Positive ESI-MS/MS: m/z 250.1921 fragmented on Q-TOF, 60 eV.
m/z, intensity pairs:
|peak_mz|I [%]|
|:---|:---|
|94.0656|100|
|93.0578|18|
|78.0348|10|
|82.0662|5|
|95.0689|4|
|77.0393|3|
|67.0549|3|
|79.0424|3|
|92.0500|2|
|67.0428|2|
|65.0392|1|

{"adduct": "[M+H]+", "formula": "C14H23N3O", "smiles": "C1CCC(C)(NC(=O)NCc2ccn(C)c2)CC1"}
